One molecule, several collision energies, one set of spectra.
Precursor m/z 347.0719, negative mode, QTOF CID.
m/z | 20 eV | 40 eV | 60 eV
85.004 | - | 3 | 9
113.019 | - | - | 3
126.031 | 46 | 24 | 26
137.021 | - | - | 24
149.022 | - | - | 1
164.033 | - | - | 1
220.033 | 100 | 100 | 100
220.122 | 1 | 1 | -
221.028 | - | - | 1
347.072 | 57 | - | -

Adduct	[M-H]-
Formula	C14H10F2N6O3
Smiles	Cc1[nH]nc(C(=O)Nc2cc(-c3cccc(F)c3F)n[nH]2)c1[N+](=O)[O-]
